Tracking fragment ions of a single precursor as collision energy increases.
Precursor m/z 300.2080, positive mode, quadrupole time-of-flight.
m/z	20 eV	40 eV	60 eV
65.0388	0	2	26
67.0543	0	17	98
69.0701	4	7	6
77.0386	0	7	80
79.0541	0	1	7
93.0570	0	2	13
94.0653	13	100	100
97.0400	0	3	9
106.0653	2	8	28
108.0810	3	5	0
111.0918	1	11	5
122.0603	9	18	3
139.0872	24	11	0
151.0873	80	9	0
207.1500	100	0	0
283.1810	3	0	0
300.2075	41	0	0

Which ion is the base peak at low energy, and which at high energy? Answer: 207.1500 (C12H19N2O+) and 94.0653 (C6H8N+), respectively.
adduct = [M+H]+
fragments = 207.1500 C12H19N2O+; 151.0873 C8H11N2O+; 139.0872 C7H11N2O+; 122.0603 C7H8NO+; 111.0918 C6H11N2+; 106.0653 C7H8N+; 94.0653 C6H8N+; 93.0570 C6H7N+
formula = C18H25N3O
smiles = CC1CC(C#N)(C(=O)NCC(Nc2ccccc2)C(C)C)C1
